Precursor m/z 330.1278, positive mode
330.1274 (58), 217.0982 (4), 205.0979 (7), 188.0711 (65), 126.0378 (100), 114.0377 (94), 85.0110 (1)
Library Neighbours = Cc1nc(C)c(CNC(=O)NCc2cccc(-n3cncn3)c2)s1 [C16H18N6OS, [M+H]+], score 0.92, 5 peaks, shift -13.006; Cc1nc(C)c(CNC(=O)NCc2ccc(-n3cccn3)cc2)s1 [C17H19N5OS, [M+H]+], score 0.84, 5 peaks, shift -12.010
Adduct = [M+H]+
Formula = C17H19N3O2S
Precursor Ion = C17H20N3O2S+
Smiles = Cc1nc(C)c(CNC(=O)c2cccc(N3CCCC3=O)c2)s1
Instrument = Bruker timsTOF Pro 2
Collision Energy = 20 eV
Ccs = 182.5
